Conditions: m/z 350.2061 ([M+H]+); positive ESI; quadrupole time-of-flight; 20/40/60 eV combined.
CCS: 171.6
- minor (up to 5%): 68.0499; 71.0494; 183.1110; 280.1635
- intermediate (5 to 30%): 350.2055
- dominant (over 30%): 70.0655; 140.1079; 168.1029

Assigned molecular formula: C16H26F3N3O2. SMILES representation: CCCC(=O)N1CCCC1C(=O)N1CCCN(CC(F)(F)F)CC1.
